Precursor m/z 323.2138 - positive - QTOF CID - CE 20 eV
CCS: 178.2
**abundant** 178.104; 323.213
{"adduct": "[M+H]+", "formula": "C18H27FN2O2", "fragments": "178.104 C11H13FN+", "groups": "alcohol, secondary amine, aniline nitrogen, benzene ring, piperidine, aryl fluoride", "smiles": "OC(CNC1CCCN(c2cccc(F)c2)C1)CC1(O)CCC1"}
